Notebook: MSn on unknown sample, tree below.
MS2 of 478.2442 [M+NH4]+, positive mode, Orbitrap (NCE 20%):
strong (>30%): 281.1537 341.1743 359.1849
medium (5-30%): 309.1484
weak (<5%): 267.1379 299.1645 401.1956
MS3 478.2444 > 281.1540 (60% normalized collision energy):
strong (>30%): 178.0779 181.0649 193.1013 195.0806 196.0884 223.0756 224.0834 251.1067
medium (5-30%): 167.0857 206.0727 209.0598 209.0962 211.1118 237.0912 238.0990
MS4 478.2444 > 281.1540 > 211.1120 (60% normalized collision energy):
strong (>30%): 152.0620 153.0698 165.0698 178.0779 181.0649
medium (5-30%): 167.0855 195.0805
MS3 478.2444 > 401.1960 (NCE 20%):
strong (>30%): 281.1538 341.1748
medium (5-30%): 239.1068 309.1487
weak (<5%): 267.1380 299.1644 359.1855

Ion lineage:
C25H36NO8+ -(C6H15NO6)-> C19H21O2+ -(C4H6O)-> C15H15O+
C25H36NO8+ -(C2H7NO2)-> C23H29O6+
1. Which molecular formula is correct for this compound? C25H32O8
2. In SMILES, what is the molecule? O(C)C(=O)C1(C)CCC(OC(C)=O)C2(C)c3c(O)cc(C(C)C)cc3C(=O)C(OC(C)=O)C12
